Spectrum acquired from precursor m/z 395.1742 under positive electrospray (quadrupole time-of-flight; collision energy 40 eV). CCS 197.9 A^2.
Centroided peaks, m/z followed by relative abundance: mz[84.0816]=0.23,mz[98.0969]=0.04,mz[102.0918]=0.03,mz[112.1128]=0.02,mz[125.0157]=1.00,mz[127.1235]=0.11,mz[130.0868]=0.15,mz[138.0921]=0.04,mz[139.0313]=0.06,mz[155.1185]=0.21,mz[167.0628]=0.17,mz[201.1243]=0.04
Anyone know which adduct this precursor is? [M+H]+. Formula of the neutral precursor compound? C20H27ClN2O4. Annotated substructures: carboxylic acid, amide, lactam, benzene ring, aryl chloride. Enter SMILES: CC(C)C(C(=O)NC1CCN(C(C(=O)O)C(C)C)C1=O)c1cccc(Cl)c1. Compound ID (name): 2-{3-[2-(3-chlorophenyl)-3-methylbutanamido]-2-oxopyrrolidin-1-yl}-3-methylbutanoic acid.
